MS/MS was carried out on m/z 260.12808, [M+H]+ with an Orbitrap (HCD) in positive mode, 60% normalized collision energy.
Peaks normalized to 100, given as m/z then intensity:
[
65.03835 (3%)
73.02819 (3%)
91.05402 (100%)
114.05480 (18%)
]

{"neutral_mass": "259.1208", "precursor_ion": "C15H18NO3+", "fragments": "114.05480 C5H8NO2+; 91.05402 C7H7+", "diagnostic_ions": "91.05402 = benzyl/tropylium", "formula": "C15H17NO3", "rdbe": "8", "groups": "lactam, benzene ring", "smiles": "O=C1N(Cc2ccccc2)CC2(OCCO2)C12CC2"}
